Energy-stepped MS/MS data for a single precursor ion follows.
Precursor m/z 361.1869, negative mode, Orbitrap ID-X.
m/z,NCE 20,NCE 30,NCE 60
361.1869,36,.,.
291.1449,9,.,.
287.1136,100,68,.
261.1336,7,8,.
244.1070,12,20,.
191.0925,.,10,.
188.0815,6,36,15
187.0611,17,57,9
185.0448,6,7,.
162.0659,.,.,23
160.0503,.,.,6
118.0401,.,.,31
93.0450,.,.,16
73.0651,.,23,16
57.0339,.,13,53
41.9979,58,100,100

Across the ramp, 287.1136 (C14H15N4O3-) is the base peak at the low end and 41.9979 (CNO-) at the high end.
ADDUCT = [M-H]-
FRAGMENTS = 287.1136 C14H15N4O3-; 244.1070 C13H14N3O2-; 188.0815 C10H10N3O-; 187.0611 C9H7N4O-; 73.0651 C4H9O-; 41.9979 CNO-
FORMULA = C18H26N4O4
SMILES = O(C(=O)N1CC(NC(=O)c2cccnc2NC(=O)C(C)C)C1)C(C)(C)C
NAME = tert-butyl 3-[2-(2-methylpropanamido)pyridine-3-amido]azetidine-1-carboxylate
